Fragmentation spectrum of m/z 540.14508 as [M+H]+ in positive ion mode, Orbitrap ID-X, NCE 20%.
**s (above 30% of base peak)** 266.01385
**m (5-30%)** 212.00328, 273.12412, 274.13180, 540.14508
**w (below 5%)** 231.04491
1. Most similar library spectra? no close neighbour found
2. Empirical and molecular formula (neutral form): C28H27Cl2N3O4
3. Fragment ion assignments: 273.12412 C15H17N2O3+, 266.01385 C13H10Cl2NO+, 212.00328 C10H8Cl2N+
4. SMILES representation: Cn1cc(C(=O)O)c2ccc(N3CCC(OCc4c(-c5c(Cl)cccc5Cl)noc4C4CC4)CC3)cc21
